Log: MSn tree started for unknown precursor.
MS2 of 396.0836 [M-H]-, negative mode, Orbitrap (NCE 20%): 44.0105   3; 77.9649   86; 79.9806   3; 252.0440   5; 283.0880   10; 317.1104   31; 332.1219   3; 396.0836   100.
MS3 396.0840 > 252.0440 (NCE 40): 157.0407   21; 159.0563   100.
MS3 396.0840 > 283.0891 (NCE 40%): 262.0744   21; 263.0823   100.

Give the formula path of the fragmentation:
C17H16F2N3O4S- -(C7H6F2O)-> C10H10N3O3S-
C17H16F2N3O4S- -(CH4FNO2S)-> C16H12FN2O2-
{"formula": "C17H17F2N3O4S", "smiles": "COc1ccc(C(F)(F)C(=O)Nc2ccc3c(c2)N(S(N)(=O)=O)CC3)cc1"}
